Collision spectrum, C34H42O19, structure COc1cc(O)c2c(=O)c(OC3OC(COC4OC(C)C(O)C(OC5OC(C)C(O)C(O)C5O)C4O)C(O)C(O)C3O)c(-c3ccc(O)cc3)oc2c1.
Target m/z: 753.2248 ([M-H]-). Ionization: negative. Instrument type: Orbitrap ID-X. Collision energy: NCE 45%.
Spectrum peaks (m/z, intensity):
165.0189 / 4
255.0286 / 8 <C14H7O5->
256.0366 / 4 <C14H8O5->
271.0598 / 3 <C15H11O5->
283.0234 / 49 <C15H7O6->
284.0311 / 31 <C15H8O6->
298.0465 / 79 <C16H10O6->
299.0544 / 100 <C16H11O6->
